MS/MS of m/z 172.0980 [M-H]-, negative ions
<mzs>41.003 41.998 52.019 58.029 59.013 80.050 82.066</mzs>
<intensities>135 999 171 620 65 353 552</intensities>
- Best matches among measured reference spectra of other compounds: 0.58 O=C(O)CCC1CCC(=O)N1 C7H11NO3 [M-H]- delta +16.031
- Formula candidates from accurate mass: C8H15NO3 (+0.5 ppm)
- Formula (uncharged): C8H15NO3
- Interpreted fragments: 82.066 C5H8N-, 58.029 C2H4NO-, 41.998 CNO-
- What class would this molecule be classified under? Fatty Acyls / Fatty acids and conjugates
- Identity: 6-Acetamidohexanoic acid
- Propose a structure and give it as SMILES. CC(=O)NCCCCCC(=O)O
- Which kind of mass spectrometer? Orbitrap ID-X
- CE: NCE 60%
